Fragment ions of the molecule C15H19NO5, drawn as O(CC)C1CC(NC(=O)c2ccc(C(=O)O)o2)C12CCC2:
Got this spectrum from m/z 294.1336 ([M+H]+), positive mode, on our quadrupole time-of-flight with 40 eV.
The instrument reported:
67.055	4	C5H7+
77.040	83	C6H5+
79.054	3	C6H7+
83.086	4	C6H11+
91.055	100	C7H7+
93.070	26	C7H9+
95.013	6	C5H3O2+
111.080	9	C7H11O+
138.019	2	C6H4NO3+
139.004	22	C6H3O4+
CCS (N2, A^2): 173.9
